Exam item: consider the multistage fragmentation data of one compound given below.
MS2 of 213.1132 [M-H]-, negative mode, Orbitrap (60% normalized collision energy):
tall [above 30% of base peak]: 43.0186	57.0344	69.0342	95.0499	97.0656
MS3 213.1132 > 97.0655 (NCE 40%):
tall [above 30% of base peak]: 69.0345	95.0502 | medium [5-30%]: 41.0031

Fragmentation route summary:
C11H17O4- -(C5H8O3)-> C6H9O-
formula: C11H18O4
name: (E)-2-Undecenedioic acid
smiles: O=C(O)C=CCCCCCCCC(=O)O
